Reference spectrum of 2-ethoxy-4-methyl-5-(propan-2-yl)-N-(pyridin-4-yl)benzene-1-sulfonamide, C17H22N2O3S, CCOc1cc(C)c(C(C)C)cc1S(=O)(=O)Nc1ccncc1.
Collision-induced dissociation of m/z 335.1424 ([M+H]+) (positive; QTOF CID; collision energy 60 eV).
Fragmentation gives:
291.080 (7, C14H15N2O3S+), 182.040 (14, C9H10O2S+), 165.037 (6, C9H9OS+), 135.081 (12, C9H11O+), 133.066 (66, C9H9O+), 120.094 (11, C9H12+), 119.086 (14, C9H11+), 117.070 (15, C9H9+), 115.055 (26, C9H7+), 111.027 (5), 107.086 (7, C8H11+), 107.050 (6), 105.071 (100, C8H9+), 103.055 (18, C8H7+), 95.061 (53, C5H7N2+), 94.053 (15, C5H6N2+), 93.046 (20, C5H5N2+), 91.055 (65, C7H7+), 79.055 (21), 77.040 (22, C6H5+)
Collision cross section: 185.3
